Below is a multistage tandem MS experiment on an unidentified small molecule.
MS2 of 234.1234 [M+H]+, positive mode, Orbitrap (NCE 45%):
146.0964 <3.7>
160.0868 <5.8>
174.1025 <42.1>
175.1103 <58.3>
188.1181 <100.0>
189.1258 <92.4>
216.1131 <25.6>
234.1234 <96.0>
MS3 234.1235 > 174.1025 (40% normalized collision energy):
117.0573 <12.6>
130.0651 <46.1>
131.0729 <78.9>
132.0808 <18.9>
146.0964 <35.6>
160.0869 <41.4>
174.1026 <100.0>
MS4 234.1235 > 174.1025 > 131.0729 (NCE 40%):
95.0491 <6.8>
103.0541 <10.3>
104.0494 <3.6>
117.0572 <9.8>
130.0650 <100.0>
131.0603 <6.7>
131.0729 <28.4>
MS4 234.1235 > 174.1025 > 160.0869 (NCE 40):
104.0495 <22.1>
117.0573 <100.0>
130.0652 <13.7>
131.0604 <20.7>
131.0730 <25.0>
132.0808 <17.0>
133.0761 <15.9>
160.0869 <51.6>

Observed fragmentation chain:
C12H16N3O2+ -(C2H4O2)-> C10H12N3+ -(CH3N2)-> C9H9N+
C12H16N3O2+ -(C2H4O2)-> C10H12N3+ -(CH2)-> C9H10N3+
MolecularFormula: C12H15N3O2. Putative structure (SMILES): Cc1nc2c(c(C)nn2C)c(C)c1CC(=O)O. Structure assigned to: 2-{tetramethyl-1H-pyrazolo[3,4-b]pyridin-5-yl}acetic acid.
